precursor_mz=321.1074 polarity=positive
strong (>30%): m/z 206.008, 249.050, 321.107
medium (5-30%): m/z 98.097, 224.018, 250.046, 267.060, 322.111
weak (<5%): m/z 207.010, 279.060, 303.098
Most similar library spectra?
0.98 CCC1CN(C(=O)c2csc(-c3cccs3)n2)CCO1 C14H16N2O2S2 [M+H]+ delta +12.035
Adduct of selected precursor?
[M+H]+
What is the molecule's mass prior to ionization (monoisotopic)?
320.0995
Provide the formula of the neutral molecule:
C16H17FN2O2S
Enter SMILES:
CCC1CN(C(=O)c2csc(-c3ccc(F)cc3)n2)CCO1
Instrument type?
Bruker timsTOF Pro 2
Which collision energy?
20 eV
Collision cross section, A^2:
174.8
